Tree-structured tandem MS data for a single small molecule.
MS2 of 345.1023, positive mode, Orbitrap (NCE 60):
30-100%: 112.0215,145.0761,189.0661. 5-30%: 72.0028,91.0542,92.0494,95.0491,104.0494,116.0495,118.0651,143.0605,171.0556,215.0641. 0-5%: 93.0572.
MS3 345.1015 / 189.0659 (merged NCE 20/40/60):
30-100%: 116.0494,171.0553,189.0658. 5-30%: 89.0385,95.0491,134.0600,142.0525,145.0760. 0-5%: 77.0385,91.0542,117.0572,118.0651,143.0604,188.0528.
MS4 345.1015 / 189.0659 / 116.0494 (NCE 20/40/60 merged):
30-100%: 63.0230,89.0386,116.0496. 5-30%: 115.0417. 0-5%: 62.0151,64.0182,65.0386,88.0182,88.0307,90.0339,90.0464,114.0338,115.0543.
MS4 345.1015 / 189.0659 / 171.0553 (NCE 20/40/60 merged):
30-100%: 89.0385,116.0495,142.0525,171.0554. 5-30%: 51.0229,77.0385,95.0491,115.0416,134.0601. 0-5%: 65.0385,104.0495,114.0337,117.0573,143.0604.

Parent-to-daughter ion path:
C16H17N4O3S+, minus C6H8N2OS gives C10H9N2O2+, minus C2H3NO2 gives C8H6N+
C16H17N4O3S+, minus C6H8N2OS gives C10H9N2O2+, minus H2O gives C10H7N2O+
What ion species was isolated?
[M+H]+
MolecularFormula:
C16H16N4O3S
Suggested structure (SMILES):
C1(C(=O)O)=NN(c2ccccc2)C(C(=O)NCc2nc(C)cs2)C1
Record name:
5-{[(4-methyl-1,3-thiazol-2-yl)methyl]carbamoyl}-1-phenyl-4,5-dihydro-1H-pyrazole-3-carboxylic acid
